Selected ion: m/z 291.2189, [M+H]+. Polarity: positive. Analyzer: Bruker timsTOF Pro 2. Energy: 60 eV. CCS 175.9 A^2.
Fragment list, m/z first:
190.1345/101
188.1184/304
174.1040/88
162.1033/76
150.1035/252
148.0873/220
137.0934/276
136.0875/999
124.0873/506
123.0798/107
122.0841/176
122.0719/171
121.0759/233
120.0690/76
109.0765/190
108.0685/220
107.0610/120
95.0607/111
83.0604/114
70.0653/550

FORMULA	C16H26N4O
SMILES	C1COCCC12CN(c1cc(C)nc(C)n1)CC2N(C)C
